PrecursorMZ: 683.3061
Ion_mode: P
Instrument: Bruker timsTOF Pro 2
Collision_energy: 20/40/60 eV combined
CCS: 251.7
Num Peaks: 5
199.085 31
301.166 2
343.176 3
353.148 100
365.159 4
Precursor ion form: [2M+Na]+
Based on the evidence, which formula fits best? C18H22N2O4
Elucidated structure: O=C(CC1(C(=O)O)CCCC1)Nc1cccc(N2CCCC2=O)c1
